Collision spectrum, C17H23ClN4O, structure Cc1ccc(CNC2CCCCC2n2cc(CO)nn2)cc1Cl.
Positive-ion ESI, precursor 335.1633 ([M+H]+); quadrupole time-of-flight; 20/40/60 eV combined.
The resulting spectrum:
77.0394; I=14 = C6H5+ / 98.0971; I=18 = C6H12N+ / 103.0549; I=20 = C8H7+ / 139.0314; I=100 = C8H8Cl+ / 151.1234; I=54 / 167.1185; I=13 / 289.1473; I=9 / 335.1638; I=13 = C17H24ClN4O+
